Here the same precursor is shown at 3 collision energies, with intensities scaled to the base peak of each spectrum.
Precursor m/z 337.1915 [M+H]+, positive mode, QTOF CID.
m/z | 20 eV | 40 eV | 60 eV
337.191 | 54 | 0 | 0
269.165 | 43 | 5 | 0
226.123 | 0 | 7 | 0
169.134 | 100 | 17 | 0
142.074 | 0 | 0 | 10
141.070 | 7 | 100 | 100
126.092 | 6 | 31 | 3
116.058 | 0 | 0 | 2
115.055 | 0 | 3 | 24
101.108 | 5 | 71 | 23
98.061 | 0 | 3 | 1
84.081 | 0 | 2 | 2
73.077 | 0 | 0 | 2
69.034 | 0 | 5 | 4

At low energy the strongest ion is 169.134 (C9H17N2O+), but at high energy 141.070 (C11H9+) outgrows it.
FRAGMENTS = 269.165 C17H21N2O+, 169.134 C9H17N2O+, 141.070 C11H9+, 126.092 C7H12NO+, 101.108 C5H13N2+
FORMULA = C21H24N2O2
SMILES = N1(C(=O)C2CC2)CCCN(C(=O)Cc2cccc3ccccc23)CC1
